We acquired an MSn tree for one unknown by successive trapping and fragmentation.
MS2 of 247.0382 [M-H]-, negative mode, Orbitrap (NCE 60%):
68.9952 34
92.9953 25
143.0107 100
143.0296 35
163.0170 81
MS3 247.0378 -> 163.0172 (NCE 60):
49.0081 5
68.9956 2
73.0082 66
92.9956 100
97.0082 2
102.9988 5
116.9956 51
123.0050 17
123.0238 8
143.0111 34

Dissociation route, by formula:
C11H7F4O2- -(C4H4O2)-> C7H3F4-
1. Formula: C11H8F4O2
2. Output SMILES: O=C(O)C1(c2cc(F)cc(C(F)(F)F)c2)CC1
